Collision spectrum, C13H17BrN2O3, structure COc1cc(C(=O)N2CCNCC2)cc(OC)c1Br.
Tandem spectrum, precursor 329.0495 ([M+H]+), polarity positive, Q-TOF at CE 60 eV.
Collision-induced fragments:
m/z:76.031, int:8
m/z:77.039, int:8, ann:C6H5+
m/z:78.047, int:22
m/z:79.055, int:10
m/z:93.034, int:10
m/z:108.058, int:24, ann:C7H8O+
m/z:121.030, int:6
m/z:143.957, int:6
m/z:146.945, int:15
m/z:154.950, int:95, ann:C6H4Br+
m/z:156.929, int:57
m/z:169.937, int:55, ann:C6H3BrO+
m/z:184.924, int:100
m/z:186.976, int:14, ann:C7H8BrO+
m/z:199.947, int:48, ann:C7H5BrO2+
